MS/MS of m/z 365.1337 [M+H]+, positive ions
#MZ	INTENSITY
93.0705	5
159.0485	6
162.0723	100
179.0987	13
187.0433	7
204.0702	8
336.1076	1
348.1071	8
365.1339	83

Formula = C18H21FN2O3S
Precursor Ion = C18H22FN2O3S+
Fragments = 348.1071 C18H19FNO3S+; 204.0702 C8H14NO3S+; 187.0433 C8H11O3S+; 179.0987 C10H12FN2+; 162.0723 C10H9FN+
Neutral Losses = H3N (ammonia) to 348.1071
Groups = amide, sulfone, benzene ring, indole, aryl fluoride
Smiles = O=C(NCCc1c[nH]c2cc(F)ccc12)C1CC12CCS(=O)(=O)CC2
Instrument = Bruker timsTOF Pro 2
Collision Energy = 20 eV
Ccs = 178.2
